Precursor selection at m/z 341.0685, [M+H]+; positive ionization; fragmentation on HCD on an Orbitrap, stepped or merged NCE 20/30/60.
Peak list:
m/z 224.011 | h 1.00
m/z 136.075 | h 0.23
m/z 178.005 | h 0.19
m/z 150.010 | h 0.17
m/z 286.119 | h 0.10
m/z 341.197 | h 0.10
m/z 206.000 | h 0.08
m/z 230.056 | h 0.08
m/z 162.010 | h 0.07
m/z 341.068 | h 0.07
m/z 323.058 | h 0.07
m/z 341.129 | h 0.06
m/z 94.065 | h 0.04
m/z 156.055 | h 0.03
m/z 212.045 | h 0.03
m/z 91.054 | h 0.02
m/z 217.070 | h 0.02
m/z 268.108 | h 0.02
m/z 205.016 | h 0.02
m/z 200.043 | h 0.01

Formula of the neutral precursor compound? C18H13ClN2O3
Elucidated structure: CC(=O)c1ccc(NC(=O)c2c[nH]c3ccc(Cl)cc3c2=O)cc1
